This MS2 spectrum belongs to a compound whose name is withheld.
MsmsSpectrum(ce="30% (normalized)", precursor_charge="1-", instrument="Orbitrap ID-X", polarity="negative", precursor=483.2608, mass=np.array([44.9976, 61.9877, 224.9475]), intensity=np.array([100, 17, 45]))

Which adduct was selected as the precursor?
[M+HCOO]-
What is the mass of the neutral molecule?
438.2631
Which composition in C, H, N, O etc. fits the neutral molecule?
C25H34N4O3
Which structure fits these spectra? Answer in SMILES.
CCCCN1CCN(C(=O)C2CC(=O)N(c3ccc4c(c3)CCN4C(=O)C3CC3)C2)CC1
Assigned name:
4-(4-BUTYLPIPERAZINE-1-CARBONYL)-1-(1-CYCLOPROPANECARBONYL-2,3-DIHYDRO-1H-INDOL-5-YL)PYRROLIDIN-2-ONE
